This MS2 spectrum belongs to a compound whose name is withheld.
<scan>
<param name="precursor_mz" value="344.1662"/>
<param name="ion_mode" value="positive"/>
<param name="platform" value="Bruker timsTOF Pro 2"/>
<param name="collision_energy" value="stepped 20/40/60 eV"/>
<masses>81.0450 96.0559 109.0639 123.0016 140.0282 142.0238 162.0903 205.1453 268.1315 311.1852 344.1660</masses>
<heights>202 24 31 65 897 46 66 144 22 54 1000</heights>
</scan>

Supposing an [M+H]+ ion, M works out to 344.1662 - 1.0073 = 343.1589 Da.
Within 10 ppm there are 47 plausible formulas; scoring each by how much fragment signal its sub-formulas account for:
C13H22FN7OS -0.4 ppm, 92%
C15H26ClN5S -2.4 ppm, 92%
C16H21N7S +2.9 ppm, 97%
C13H25N7S2 -6.9 ppm, 92%
Most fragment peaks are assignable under C16H21N7S, so it is kept (+2.9 ppm, RDBE 10).
So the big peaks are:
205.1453 C11H17N4+, loss of C5H5N3S
162.0903 C8H10N4+, loss of C8H12N3S
140.0282 C5H6N3S+, loss of C11H16N4
123.0016 C5H3N2S+, loss of C11H19N5
81.0450 C4H5N2+, loss of C12H17N5S
Correct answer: CCCCc1c(C)nc2nc(SCc3nccc(N)n3)nn2c1C with formula C16H21N7S
